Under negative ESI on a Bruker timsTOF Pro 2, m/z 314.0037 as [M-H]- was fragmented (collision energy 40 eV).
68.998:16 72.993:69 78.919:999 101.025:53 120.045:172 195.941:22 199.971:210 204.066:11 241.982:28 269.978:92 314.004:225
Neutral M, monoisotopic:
315.0106
Provide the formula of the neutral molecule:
C12H14BrNO4
Identify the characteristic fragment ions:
78.919 = bromide
Can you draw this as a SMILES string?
O=C(Nc1ccc(Br)c(CO)c1)C1COCCO1
